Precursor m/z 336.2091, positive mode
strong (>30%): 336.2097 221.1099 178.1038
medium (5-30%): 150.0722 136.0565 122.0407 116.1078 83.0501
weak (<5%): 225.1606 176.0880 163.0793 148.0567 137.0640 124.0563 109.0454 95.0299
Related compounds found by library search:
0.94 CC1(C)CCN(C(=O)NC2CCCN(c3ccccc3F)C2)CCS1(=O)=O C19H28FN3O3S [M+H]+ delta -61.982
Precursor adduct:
[M+H]+
Which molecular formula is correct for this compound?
C18H26FN3O2
For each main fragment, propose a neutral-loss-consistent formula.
221.1099 C12H14FN2O+, 178.1038 C11H13FN+, 150.0722 C9H9FN+, 136.0565 C8H7FN+, 122.0407 C7H5FN+
Seeing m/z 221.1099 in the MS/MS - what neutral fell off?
C6H13NO
How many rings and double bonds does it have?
7
Compound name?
1-[1-(2-fluorophenyl)piperidin-3-yl]-3-methyl-3-[(oxolan-3-yl)methyl]urea
Structure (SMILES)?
CN(CC1CCOC1)C(=O)NC1CCCN(c2ccccc2F)C1
Instrument:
Bruker timsTOF Pro 2
Which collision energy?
20/40/60 eV combined
Collision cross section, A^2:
175.8
